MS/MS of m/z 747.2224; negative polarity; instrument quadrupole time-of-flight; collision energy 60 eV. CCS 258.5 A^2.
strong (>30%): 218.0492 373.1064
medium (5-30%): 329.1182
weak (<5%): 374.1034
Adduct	[2M-H]-
Neutral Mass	374.1146
Formula	C18H19ClN4O3
Groups	carboxylic acid, amide, benzene ring, pyrrolidine, aryl chloride
Smiles	CC1(C(=O)O)CCN(C(=O)c2nc(C3CC3)n(-c3ccccc3Cl)n2)C1
Name	1-[1-(2-chlorophenyl)-5-cyclopropyl-1H-1,2,4-triazole-3-carbonyl]-3-methylpyrrolidine-3-carboxylic acid
